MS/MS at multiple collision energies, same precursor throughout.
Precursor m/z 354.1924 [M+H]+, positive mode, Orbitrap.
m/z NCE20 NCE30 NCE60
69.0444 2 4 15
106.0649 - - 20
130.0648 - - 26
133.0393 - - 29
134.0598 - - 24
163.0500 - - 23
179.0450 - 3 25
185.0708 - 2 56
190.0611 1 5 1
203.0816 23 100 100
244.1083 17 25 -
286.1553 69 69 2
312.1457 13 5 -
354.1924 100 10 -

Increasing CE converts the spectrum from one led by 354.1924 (C19H24N5O2+) to one led by 203.0816 (C11H11N2O2+).
{"formula": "C19H23N5O2", "smiles": "Cc1cc(C(=O)N2CCCC(n3ccnc3)C2)c2c(C(C)C)noc2n1"}
